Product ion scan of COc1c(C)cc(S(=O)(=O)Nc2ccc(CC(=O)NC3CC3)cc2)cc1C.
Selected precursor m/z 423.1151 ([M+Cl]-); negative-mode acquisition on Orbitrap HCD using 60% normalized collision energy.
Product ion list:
#1 (136.052,58)
#2 (147.081,71)
#3 (185.027,150) <C8H9O3S->
#4 (224.107,999)
#5 (225.115,169)
#6 (268.134,223)
#7 (307.145,93)
#8 (308.152,190)
